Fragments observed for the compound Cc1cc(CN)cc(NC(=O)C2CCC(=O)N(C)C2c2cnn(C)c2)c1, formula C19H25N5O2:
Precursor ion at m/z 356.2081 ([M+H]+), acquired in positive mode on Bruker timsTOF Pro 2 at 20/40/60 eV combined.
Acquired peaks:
peakList <- data.frame(mz = c(119.061, 121.077, 124.088, 133.077, 135.056, 147.056, 178.098, 189.067, 192.114, 194.130, 198.093, 220.109, 238.135, 243.114, 253.122, 264.115, 266.129, 280.145, 308.140, 339.183),
  intensity = c(5, 14, 12, 3, 6, 9, 19, 9, 13, 4, 4, 100, 7, 5, 5, 9, 9, 7, 33, 5))
Collision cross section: 187.0
